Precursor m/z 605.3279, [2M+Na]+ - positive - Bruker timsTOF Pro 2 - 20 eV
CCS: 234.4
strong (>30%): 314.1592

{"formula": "C14H21N5O2"}
